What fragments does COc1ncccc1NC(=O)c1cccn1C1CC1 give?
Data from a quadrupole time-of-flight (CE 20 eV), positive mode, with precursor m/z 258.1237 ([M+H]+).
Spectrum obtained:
strong (>30%): 134.0604 [C8H8NO+] 151.0507 [C7H7N2O2+] 258.1243 [C14H16N3O2+]
medium (5-30%): 106.0651 [C7H8N+] 165.1027
weak (<5%): 108.0807 [C7H10N+] 243.1006 [C13H13N3O2+]
CCS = 162.8
